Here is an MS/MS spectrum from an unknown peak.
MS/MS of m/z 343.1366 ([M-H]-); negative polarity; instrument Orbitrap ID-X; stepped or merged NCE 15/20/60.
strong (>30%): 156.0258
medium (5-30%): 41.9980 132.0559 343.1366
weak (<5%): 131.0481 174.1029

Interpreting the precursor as [M-H]- gives M = 343.1366 + 1.0073, i.e. 344.1439 Da.
Of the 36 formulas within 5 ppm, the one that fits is C18H18F2N4O (-2.9 ppm, RDBE 11).
Explained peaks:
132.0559 C7H6N3-, loss of C11H11F2NO
41.9980 CNO-, loss of C17H17F2N3; cyanate
Everything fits 3,5-DIFLUORO-N-(2-{3-PROPYL-3H-IMIDAZO[4,5-B]PYRIDIN-2-YL}ETHYL)BENZAMIDE, C18H18F2N4O, SMILES CCCn1c(CCNC(=O)c2cc(F)cc(F)c2)nc2cccnc21.
